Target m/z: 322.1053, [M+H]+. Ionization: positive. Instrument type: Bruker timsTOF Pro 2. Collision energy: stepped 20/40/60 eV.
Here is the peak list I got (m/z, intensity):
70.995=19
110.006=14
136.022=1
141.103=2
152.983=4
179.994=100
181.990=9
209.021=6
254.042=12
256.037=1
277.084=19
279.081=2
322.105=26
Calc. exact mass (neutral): 321.0970. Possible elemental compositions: C12H20NO7P (+0.9 ppm), C15H19N3OS2 (+3.3 ppm), C9H13F2N7O4 (-5.2 ppm), C23H12FN (+8.2 ppm); 63 CHNOPSFCl formulas within 10 ppm. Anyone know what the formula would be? C15H19N3OS2. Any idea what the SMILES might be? NC(=O)CN(Cc1csc(-c2cccs2)n1)C1CCCC1.
